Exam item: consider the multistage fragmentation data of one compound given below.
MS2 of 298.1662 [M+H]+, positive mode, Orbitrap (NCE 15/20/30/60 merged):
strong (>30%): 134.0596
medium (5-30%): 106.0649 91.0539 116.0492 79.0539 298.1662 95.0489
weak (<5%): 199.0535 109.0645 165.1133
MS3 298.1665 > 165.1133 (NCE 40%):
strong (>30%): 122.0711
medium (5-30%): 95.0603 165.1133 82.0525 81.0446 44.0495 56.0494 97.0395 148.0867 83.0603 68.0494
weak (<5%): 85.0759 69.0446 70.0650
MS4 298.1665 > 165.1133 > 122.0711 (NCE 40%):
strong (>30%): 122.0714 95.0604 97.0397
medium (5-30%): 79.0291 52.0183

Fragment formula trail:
C16H20N5O+ -(C8H7NO)-> C8H13N4+ -(C2H5N)-> C6H8N3+
formula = C16H19N5O
name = N-methyl-2-[4-(pyrazin-2-yl)piperazine-1-carbonyl]aniline
smiles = CNc1ccccc1C(=O)N1CCN(c2cnccn2)CC1
